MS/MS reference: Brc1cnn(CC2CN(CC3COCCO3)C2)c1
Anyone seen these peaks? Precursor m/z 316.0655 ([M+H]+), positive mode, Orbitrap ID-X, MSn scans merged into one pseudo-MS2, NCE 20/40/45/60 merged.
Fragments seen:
BIG PEAKS: 44.0493 [C2H6N+], 316.0655 [C12H19BrN3O2+]
MID-SIZE PEAKS: 141.1385, 201.0020 [C7H10BrN2+]
SMALL PEAKS: 55.0542 [C4H7+], 57.0695 [C4H9+], 70.0648 [C4H8N+], 99.0438 [C5H7O2+], 130.0858 [C6H12NO2+]
